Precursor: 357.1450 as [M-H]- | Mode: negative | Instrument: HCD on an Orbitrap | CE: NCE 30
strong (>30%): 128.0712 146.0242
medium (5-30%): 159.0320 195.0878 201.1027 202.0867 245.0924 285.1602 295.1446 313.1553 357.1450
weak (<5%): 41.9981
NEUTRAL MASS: 358.1529
CANDIDATE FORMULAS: C19H22N2O5 (-1.7 ppm), C15H18F4N6 (-1.8 ppm), C19H28ClFOS (-3.0 ppm), C9H24Cl2N10O (+3.1 ppm), C12H27N2O8P (+5.0 ppm); 35 CHNOPSFCl formulas within 5 ppm
FORMULA: C19H22N2O5
PRECURSOR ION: C19H21N2O5-
RDBE: 10
SMILES: CC(C)C(C(=O)N1CCC(C)(C(=O)O)C1)N1C(=O)c2ccccc2C1=O
